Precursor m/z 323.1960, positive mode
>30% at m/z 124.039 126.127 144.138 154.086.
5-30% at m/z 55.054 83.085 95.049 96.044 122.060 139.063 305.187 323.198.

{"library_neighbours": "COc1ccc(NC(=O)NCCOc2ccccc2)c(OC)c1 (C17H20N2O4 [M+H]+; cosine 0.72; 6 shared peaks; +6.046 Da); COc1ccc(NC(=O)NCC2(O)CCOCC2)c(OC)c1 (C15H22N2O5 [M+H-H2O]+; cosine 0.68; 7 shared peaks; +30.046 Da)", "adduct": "[M+H]+", "candidate_formulas": "C12H27ClN6O2 (+1.0 ppm), C17H26N2O4 (-1.7 ppm), C18H27FN2S (+2.6 ppm), C17H32ClFS (-3.1 ppm), C10H26N8O2S (-3.8 ppm); 10 CHNOPSFCl formulas within 5 ppm", "formula": "C17H26N2O4", "precursor_ion": "C17H27N2O4+", "smiles": "COc1ccc(NC(=O)NCC(O)C2CCCCC2)c(OC)c1", "name": "1-(2-cyclohexyl-2-hydroxyethyl)-3-(2,4-dimethoxyphenyl)urea", "instrument": "Orbitrap ID-X, MSn scans merged into one pseudo-MS2", "collision_energy": "NCE 20/30/40/60 merged"}
